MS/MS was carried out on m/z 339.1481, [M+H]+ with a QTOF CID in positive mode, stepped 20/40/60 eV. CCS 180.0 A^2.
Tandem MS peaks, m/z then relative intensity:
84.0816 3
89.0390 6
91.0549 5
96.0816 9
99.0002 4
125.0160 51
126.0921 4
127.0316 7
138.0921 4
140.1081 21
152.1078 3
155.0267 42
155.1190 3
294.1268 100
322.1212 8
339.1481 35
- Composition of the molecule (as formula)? C17H23ClN2O3
- Please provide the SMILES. Cc1c(Cl)cccc1OCC(=O)N1CCCC(CCC(N)=O)C1
